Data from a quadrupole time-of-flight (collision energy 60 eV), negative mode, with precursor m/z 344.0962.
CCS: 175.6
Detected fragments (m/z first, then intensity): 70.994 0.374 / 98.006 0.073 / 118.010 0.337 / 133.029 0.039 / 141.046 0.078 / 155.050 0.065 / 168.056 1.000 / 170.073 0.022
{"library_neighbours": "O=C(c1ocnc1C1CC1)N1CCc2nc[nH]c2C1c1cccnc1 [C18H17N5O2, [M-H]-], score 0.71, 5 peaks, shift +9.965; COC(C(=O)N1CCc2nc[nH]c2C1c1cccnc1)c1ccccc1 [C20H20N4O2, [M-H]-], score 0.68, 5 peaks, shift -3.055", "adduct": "[M-H]-", "neutral_mass": "345.1037", "formula": "C16H13F2N5O2", "fragments": "168.056 C10H6N3-; 141.046 C9H5N2-", "smiles": "O=C(c1ocnc1C(F)F)N1CCc2nc[nH]c2C1c1cccnc1"}
